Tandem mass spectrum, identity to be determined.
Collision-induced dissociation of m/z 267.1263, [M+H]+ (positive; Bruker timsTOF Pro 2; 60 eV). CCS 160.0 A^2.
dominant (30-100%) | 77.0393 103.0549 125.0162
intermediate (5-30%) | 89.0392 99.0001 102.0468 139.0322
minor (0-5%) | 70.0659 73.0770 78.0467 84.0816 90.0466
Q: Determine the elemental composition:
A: C14H19ClN2O
Q: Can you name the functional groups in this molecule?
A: amide, secondary amine, benzene ring, pyrrolidine, aryl chloride
Q: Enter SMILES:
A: CN(C(=O)CCc1ccccc1Cl)C1CCNC1
